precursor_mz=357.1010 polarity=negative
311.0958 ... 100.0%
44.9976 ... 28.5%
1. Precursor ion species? [M+HCOO]-
2. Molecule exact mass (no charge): 312.1029
3. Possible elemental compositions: C18H17ClN2O (-0.5 ppm), C15H20O5S (-1.1 ppm), C14H18FN2O3P (-3.6 ppm), C11H14ClFN8 (+4.5 ppm); 24 CHNOPSFCl formulas within 5 ppm
4. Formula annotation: C18H17ClN2O
5. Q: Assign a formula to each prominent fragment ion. 311.0958 C18H16ClN2O-
6. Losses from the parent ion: CH2O2 (formic acid from the adduct) to 311.0958
7. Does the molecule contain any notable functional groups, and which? amide, benzene ring, indole, aryl chloride
8. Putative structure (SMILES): O=C(CCc1ccc2cc[nH]c2c1)NCc1cccc(Cl)c1
9. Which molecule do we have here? N-[(3-CHLOROPHENYL)METHYL]-3-(1H-INDOL-6-YL)PROPANAMIDE
10. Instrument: Orbitrap ID-X
11. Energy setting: 20% (normalized)
